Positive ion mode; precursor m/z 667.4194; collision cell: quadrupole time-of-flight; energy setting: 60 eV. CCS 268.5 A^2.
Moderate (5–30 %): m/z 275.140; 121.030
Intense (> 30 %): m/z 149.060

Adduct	[2M+H]+
Formula	C18H27N3O3
Fragments	275.140 C15H19N2O3+; 149.060 C9H9O2+; 121.030 C7H5O2+
Smiles	CCOc1ccc(C(=O)N2CCC(NC(=O)N(C)CC)CC2)cc1
